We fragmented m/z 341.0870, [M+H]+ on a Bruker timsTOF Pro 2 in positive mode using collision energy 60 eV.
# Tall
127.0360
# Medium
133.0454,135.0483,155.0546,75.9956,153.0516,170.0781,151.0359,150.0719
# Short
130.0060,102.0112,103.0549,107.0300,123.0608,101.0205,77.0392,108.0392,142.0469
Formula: C16H15ClF2N2O2
Smiles: c1cc(F)c(C2CC2NC(=O)CCc2c(C)noc2Cl)c(F)c1
